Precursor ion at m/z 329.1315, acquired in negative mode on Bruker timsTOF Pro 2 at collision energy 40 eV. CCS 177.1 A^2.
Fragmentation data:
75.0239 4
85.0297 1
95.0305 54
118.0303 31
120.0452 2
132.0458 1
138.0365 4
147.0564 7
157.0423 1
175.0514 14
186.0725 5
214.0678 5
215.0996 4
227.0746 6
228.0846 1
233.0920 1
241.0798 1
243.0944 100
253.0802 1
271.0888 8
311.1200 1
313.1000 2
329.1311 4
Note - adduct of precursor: [M-H]-. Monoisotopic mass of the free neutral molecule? 330.1380. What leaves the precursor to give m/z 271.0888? C3H6O. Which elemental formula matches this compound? C18H19FN2O3. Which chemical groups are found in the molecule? amide, alcohol, benzene ring, aryl fluoride. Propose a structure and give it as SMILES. CC(C)(O)C(=O)NCc1cccc(NC(=O)c2cccc(F)c2)c1.
